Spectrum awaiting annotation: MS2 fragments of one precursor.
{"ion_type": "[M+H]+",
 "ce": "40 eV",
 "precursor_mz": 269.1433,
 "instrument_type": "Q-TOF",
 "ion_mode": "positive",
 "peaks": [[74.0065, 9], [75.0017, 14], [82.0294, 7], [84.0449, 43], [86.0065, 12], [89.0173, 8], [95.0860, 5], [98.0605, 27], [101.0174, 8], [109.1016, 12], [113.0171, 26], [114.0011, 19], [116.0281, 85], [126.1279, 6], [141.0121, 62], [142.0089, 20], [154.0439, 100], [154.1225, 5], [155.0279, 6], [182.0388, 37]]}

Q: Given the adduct [M+H]+, what is the neutral mass? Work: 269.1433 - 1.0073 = 268.1360 Da.
The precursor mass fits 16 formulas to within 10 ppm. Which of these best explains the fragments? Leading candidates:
C12H20N4OS +0.9 ppm, 96%
C11H22ClFN2O2 +2.4 ppm, 46%
C10H22FN2O3P +3.0 ppm, 81%
C9H21FN4O2S -3.4 ppm, 50%
Scoring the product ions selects C12H20N4OS (mass error +0.9 ppm, RDBE 5).
Working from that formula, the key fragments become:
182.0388 C7H8N3OS+, loss of C5H13N
154.0439 C6H8N3S+, loss of C6H13NO
116.0281 C3H6N3S+, loss of C9H15NO
113.0171 C4H5N2S+, loss of C8H16N2O
109.1016 C8H13+, loss of C4H8N4OS
101.0174 C3H5N2S+, loss of C9H16N2O
98.0605 C5H8NO+, loss of C7H13N3S
84.0449 C4H6NO+, loss of C8H15N3S
82.0294 C4H4NO+, loss of C8H17N3S
Parts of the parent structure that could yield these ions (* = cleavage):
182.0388 *C(=O)CCC(*)Nc1nc(C)ns1
154.0439 *CCC(*)Nc1nc(C)ns1
116.0281 *Nc1nc(C)ns1
101.0174 *c1nc(C)ns1
Identification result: (5R,6S)-6-tert-butyl-5-[(3-methyl-1,2,4-thiadiazol-5-yl)amino]piperidin-2-one (C12H20N4OS) with SMILES Cc1nsc(NC2CCC(=O)NC2C(C)(C)C)n1.
